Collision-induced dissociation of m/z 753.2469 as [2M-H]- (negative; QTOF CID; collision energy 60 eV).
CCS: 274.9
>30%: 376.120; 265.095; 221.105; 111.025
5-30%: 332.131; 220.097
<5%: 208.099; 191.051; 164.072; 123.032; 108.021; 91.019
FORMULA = C19H20FNO6
SMILES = O=C(NC(C(=O)O)C1CCCOC1)c1ccc(COc2ccc(F)cc2)o1
